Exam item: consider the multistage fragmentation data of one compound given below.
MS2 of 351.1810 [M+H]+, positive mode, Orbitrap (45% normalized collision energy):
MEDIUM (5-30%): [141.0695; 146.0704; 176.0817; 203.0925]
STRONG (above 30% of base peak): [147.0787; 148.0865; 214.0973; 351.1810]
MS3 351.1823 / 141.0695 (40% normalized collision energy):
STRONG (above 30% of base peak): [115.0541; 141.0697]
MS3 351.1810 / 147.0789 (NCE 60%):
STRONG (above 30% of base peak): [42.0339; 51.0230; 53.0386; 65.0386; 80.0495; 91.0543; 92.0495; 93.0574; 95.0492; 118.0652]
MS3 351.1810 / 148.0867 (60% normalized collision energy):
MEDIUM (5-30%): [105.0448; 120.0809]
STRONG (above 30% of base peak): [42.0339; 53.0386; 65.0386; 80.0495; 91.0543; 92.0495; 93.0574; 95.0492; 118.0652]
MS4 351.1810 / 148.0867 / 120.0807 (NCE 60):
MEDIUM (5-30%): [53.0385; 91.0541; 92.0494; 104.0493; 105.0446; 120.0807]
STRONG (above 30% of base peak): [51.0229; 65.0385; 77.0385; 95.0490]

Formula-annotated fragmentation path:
C20H23N4O2+, minus C9H14N4O2 gives C11H9+
C20H23N4O2+, minus C12H14NO2 gives C8H9N3+
C20H23N4O2+, minus C12H13NO2 gives C8H10N3+, minus N2 gives C8H10N+
- Composition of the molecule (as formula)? C20H22N4O2
- Connectivity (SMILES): Cc1cc(C(=O)N2CCC(CO)(c3ccccc3)C2)c2c(C)[nH]nc2n1
